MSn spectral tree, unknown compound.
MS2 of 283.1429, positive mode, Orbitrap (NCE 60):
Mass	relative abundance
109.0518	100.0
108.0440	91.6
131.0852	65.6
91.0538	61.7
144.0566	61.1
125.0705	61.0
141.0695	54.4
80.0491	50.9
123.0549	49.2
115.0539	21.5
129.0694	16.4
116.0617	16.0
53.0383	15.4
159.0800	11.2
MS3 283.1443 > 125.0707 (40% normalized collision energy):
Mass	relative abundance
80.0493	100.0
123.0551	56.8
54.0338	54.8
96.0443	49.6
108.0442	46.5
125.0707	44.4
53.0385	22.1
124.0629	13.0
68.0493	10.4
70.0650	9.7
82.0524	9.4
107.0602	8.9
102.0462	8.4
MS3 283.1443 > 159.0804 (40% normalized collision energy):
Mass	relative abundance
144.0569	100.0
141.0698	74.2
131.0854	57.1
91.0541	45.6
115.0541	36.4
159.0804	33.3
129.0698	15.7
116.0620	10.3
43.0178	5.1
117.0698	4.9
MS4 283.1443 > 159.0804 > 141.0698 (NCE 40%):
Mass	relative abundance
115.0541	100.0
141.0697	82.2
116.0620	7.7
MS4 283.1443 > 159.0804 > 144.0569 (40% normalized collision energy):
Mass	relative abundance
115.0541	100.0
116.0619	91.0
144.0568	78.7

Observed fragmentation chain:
C17H19N2O2+ -(C11H10O)-> C6H9N2O+
C17H19N2O2+ -(C6H8N2O)-> C11H11O+ -(H2O)-> C11H9+
C17H19N2O2+ -(C6H8N2O)-> C11H11O+ -(CH3)-> C10H8O+
Ion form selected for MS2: [M+H]+. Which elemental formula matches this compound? C17H18N2O2. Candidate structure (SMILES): CC1(c2ccccc2)CC1C(=O)NCc1cncc(O)c1.
